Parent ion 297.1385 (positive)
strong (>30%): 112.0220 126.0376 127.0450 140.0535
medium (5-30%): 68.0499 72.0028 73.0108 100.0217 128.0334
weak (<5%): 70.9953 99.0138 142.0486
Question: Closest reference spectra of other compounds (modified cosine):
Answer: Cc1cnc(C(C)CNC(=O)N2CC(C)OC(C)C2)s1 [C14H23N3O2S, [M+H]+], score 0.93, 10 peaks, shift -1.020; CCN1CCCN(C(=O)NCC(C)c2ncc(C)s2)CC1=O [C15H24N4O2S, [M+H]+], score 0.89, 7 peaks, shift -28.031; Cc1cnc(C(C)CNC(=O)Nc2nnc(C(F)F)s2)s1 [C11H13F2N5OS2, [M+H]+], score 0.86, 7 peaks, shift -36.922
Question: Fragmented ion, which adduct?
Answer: [M+H]+
Question: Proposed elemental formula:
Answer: C13H20N4O2S
Question: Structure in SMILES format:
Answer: O=C1CN(C(=O)NCC(C)c2nc(C)cs2)CN1CC
Question: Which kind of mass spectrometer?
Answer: Bruker timsTOF Pro 2
Question: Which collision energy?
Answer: 60 eV
Question: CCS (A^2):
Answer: 172.2
